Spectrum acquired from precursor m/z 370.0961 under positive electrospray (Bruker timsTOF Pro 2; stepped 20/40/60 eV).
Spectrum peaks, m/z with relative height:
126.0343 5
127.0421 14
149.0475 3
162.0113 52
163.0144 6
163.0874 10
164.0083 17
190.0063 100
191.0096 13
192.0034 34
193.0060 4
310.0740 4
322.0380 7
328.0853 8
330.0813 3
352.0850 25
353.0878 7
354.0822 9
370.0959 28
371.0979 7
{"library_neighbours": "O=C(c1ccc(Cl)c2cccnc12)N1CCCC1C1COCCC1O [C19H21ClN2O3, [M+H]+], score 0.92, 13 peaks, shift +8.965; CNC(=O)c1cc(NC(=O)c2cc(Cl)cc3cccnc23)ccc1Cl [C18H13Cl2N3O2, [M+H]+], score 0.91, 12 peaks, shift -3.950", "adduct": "[M+H]+", "formula": "C19H16ClN3O3", "groups": "amide; methoxy; benzene ring; pyridine; aryl chloride", "smiles": "COc1ccc(NC(=O)c2cc(Cl)cc3cccnc23)cc1NC(C)=O"}
